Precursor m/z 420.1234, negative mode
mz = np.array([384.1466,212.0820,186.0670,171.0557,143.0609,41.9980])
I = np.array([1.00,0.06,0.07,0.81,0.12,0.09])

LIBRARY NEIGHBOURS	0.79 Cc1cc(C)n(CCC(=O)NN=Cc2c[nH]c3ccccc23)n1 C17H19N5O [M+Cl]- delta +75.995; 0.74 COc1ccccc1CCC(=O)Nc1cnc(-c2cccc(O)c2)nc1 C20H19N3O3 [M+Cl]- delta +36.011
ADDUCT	[M+Cl]-
CANDIDATE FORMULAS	C22H19N5O2 (+0.3 ppm), C15H25F2NO8 (-2.1 ppm), C10H22F2N9O3P (-2.9 ppm), C20H24N3O3P (-4.0 ppm); 45 CHNOPSFCl formulas within 5 ppm
FORMULA	C22H19N5O2
FRAGMENTS	384.1466 C22H18N5O2-; 212.0820 C12H10N3O-; 186.0670 C10H8N3O-; 171.0557 C10H7N2O-; 143.0609 C9H7N2-; 41.9980 CNO-
NEUTRAL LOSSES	ClH (hydrogen chloride) to 384.1466
SMILES	O=C(NCCn1nc(-c2ccccc2)ccc1=O)c1cc(-c2ccccc2)n[nH]1
INSTRUMENT	Orbitrap ID-X
COLLISION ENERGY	stepped or merged NCE 15/20/60
